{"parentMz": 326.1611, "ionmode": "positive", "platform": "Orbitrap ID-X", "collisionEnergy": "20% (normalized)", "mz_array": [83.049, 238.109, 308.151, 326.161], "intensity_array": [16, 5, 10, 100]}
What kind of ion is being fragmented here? [M+H]+
Formulas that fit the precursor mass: C17H19N5O2 (-0.2 ppm), C13H24FNO7 (+0.4 ppm), C9H21ClFN9O (-1.0 ppm), C12H20ClN9 (+2.5 ppm), C11H25Cl2N7 (-3.2 ppm); 15 CHNOPSFCl formulas within 5 ppm
Formula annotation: C17H19N5O2
Major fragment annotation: 308.151 C17H18N5O+; 238.109 C13H12N5+; 83.049 C5H7O+
Translate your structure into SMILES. Cc1nc(NCC2(O)CCOC2)c2cnn(-c3ccccc3)c2n1
